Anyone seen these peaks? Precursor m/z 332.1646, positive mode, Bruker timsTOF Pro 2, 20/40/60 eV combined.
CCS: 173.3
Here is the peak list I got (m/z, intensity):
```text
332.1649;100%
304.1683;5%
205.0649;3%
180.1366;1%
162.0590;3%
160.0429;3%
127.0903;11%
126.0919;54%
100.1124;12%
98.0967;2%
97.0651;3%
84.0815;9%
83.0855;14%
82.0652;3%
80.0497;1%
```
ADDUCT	[M+H]+
NEUTRAL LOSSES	CO (carbon monoxide) to 304.1683
FORMULA	C14H25N3O4S
SMILES	CC1CCN(C(=O)C(=O)NCC2CCN(S(C)(=O)=O)C2)CC1
NAME	N-[(1-methanesulfonylpyrrolidin-3-yl)methyl]-2-(4-methylpiperidin-1-yl)-2-oxoacetamide
